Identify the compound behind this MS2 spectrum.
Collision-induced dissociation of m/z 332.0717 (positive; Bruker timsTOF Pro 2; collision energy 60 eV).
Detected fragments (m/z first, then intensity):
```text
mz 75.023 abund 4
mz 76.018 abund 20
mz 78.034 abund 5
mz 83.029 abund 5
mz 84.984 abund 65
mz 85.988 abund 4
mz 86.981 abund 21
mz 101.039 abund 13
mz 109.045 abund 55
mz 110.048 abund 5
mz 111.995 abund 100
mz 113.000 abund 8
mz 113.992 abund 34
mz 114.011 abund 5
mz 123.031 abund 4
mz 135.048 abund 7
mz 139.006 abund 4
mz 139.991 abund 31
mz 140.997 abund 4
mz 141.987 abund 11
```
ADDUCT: [M+H]+
FORMULA: C15H11ClFN5O
SMILES: O=C(Nc1n[nH]c(Cc2cccc(F)c2)n1)c1ccncc1Cl
NAME: 3-chloro-N-{5-[(3-fluorophenyl)methyl]-1H-1,2,4-triazol-3-yl}pyridine-4-carboxamide
